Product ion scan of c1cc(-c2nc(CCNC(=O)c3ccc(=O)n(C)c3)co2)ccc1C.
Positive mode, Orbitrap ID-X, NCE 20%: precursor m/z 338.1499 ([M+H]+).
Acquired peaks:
110.0600 2 C6H8NO+
136.0393 38 C7H6NO2+
186.0914 100 C12H12NO+
229.0973 5 C13H13N2O2+
338.1498 29 C19H20N3O3+
